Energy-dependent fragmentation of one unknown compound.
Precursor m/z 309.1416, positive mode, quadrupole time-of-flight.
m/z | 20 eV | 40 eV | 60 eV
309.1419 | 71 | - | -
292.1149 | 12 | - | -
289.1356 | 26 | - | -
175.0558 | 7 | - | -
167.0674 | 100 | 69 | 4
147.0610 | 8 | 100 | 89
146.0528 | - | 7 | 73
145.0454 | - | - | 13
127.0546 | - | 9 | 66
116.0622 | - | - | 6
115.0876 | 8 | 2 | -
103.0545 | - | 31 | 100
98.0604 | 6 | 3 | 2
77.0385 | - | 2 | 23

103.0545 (C8H7+) becomes the base peak at high energy, while 167.0674 (C10H9F2+) holds that role at low energy.
{"adduct": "[M+H]+", "formula": "C16H18F2N2O2", "smiles": "NC(=O)C1CCN(C(=O)C2(c3ccccc3)CC(F)(F)C2)C1"}
